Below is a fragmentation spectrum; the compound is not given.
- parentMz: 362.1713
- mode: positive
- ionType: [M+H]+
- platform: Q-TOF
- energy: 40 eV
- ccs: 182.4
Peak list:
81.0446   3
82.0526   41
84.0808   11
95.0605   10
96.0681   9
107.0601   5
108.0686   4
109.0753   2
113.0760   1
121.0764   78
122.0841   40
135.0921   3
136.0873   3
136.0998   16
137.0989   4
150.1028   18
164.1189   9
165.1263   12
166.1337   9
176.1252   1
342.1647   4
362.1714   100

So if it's [M+H]+, the molecule itself is 362.1713 - 1.0073 = 361.1640 Da.
Accurate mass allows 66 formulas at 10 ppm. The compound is C16H25F2N3O2S (+1.3 ppm, 5 rings plus double bonds).
The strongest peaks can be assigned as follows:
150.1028 C8H12N3+, loss of C8H14F2O2S
136.0998 C8H12N2+, loss of C8H14F2NO2S
122.0841 C7H10N2+, loss of C9H16F2NO2S
121.0764 C7H9N2+, loss of C9H17F2NO2S
95.0605 C5H7N2+, loss of C11H19F2NO2S
84.0808 C5H10N+, loss of C11H16F2N2O2S
82.0526 C4H6N2+, loss of C12H20F2NO2S
It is 1-(2,2-difluorocyclohexyl)-N-({5H,6H,7H,8H-imidazo[1,2-a]pyridin-6-yl}methyl)-N-methylmethanesulfonamide, C16H25F2N3O2S; SMILES string CN(CC1CCc2nccn2C1)S(=O)(=O)CC1CCCCC1(F)F.
